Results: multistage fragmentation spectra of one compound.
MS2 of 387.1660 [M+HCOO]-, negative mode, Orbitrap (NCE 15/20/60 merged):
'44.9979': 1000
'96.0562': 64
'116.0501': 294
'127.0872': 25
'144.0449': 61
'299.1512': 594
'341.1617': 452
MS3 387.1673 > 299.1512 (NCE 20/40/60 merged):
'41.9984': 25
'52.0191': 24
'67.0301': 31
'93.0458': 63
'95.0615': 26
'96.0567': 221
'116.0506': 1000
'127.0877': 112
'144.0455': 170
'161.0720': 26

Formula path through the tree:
C19H23N4O5- -(C3H4O3)-> C16H19N4O2-
Formula	C18H22N4O3
Smiles	COCCn1cc(CNC(=O)C2Cc3ccccc3N2C(C)=O)cn1
Name	(2S)-1-acetyl-N-{[1-(2-methoxyethyl)-1H-pyrazol-4-yl]methyl}-2,3-dihydro-1H-indole-2-carboxamide
